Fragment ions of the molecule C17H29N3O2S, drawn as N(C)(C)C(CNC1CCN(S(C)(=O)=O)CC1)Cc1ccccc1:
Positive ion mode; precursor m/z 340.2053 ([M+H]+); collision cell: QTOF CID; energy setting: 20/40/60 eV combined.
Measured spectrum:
162.1285; 100 "C11H16N+"
91.0543; 76 "C7H7+"
340.2059; 68 "C17H30N3O2S+"
295.1477; 23 "C15H23N2O2S+"
84.0810; 13 "C5H10N+"
174.1284; 8 "C12H16N+"
162.0589; 6 "C6H12NO2S+"
70.0652; 5 "C4H8N+"
117.0701; 5 "C9H9+"
134.0276; 4 "C4H8NO2S+"
108.0118; 3 "C2H6NO2S+"
160.0431; 3 "C6H10NO2S+"
Collision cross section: 176.9
